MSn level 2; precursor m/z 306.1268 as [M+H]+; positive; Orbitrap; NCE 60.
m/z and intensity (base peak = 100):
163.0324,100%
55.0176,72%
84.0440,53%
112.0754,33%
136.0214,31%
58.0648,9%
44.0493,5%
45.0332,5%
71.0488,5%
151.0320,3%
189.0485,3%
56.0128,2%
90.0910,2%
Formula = C15H19N3O2S
Smiles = COCCCNC(=O)C1CN(c2nc3ccccc3s2)C1
